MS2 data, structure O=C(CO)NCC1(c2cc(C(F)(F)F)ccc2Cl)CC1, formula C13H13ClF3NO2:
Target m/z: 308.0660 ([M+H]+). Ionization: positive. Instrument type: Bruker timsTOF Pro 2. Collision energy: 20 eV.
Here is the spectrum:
76.0400, 5 "C2H6NO2+"; 88.0398, 4 "C3H6NO2+"; 194.0771, 3 "C11H10F2N+"; 197.0576, 2 "C11H8F3+"; 198.0646, 5 "C11H9F3+"; 208.0135, 2; 211.0331, 3; 224.0279, 20; 233.0342, 43 "C11H9ClF3+"; 248.0487, 2 "C13H11ClNO2+"; 250.0607, 100 "C11H12ClF3N+"; 268.0543, 10 "C13H12ClFNO2+"; 308.0665, 11 "C13H14ClF3NO2+"
Ion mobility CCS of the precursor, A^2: 165.9
